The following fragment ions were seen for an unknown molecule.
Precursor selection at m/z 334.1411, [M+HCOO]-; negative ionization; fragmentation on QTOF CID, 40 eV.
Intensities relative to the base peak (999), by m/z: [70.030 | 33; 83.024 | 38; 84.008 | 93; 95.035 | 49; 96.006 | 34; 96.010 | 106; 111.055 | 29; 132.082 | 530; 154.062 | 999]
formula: C15H19N3O3
smiles: Cc1cc(CNC(=O)NC(CO)Cc2ccccc2)on1
